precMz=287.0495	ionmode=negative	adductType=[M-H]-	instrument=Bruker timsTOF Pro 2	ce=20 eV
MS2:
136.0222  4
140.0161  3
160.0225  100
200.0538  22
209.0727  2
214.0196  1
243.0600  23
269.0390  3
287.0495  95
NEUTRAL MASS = 288.0569
PRECURSOR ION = C14H11N2O3S-
NEUTRAL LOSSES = CO2 (carbon dioxide) to 243.0600
FORMULA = C14H12N2O3S
GROUPS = carboxylic acid; amide; benzene ring; thiazole
SMILES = c1ccccc1-c1nc(C(=O)NC2(C(=O)O)CC2)cs1
NAME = 1-(2-phenyl-1,3-thiazole-4-amido)cyclopropane-1-carboxylic acid
